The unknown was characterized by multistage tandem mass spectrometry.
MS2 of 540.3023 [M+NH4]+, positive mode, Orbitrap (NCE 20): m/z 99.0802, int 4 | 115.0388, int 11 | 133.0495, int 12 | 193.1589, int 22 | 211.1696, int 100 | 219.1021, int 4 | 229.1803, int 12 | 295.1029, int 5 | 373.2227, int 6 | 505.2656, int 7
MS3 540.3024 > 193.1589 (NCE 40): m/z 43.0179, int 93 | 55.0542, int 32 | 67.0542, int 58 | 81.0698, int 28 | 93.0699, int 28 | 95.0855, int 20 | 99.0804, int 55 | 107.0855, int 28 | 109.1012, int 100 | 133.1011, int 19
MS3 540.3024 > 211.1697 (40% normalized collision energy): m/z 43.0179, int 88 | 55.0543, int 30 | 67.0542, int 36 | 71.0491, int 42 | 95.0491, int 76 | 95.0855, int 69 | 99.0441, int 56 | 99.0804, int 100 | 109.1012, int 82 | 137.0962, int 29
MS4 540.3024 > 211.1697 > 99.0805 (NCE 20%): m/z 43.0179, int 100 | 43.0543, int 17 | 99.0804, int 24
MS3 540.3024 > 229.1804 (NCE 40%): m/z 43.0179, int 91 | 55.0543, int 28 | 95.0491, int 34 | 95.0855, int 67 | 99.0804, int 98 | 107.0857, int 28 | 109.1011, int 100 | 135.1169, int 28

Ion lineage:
C24H46NO12+ -(C11H25NO11)-> C13H21O+
C24H46NO12+ -(C11H23NO10)-> C13H23O2+ -(C7H12O)-> C6H11O+
C24H46NO12+ -(C11H21NO9)-> C13H25O3+
Deduce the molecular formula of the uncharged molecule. C24H42O12. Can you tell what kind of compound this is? Carbohydrates and carbohydrate conjugates. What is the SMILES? CC1CCC2(O1)C(C)(C)CC(OC1OC(COC3OCC(O)(CO)C3O)C(O)C(O)C1O)CC2(C)O.
